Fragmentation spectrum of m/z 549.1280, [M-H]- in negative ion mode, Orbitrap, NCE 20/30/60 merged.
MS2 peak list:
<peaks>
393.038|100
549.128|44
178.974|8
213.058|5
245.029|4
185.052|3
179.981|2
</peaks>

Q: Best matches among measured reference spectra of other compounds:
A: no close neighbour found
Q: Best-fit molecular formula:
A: C25H23FN8O2S2
Q: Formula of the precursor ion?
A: C25H22FN8O2S2-
Q: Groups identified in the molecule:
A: tertiary amine; urea; benzene ring; morpholine; thiazole; aryl fluoride
Q: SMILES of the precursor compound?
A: O=C(NCCN1CCOCC1)Nc1nc2ccc(Sc3nnc4ccc(-c5ccc(F)cc5)nn34)cc2s1
